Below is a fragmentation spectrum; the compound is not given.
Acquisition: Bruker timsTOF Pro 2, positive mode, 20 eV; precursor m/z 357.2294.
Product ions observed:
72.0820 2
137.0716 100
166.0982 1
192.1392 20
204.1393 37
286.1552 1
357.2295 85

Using [M+H]+, the arithmetic 357.2294 - 1.0073 gives 356.2221 Da for M.
33 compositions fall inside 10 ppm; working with C20H28N4O2 (+2.5 ppm; RDBE 9).
The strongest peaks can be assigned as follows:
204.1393 C13H18NO+, loss of C7H11N3O
192.1392 C12H18NO+, loss of C8H11N3O
137.0716 C7H9N2O+, loss of C13H20N2O
Matched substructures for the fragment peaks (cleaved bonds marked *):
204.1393 *CC1OCCN(CC)C1c1ccccc1
192.1392 *C1OCCN(CC)C1c1ccccc1
137.0716 *C(=O)c1c(C)nn(C)c1C
The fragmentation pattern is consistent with N1(CC)CCOC(CNC(=O)c2c(C)nn(C)c2C)C1c1ccccc1, formula C20H28N4O2.
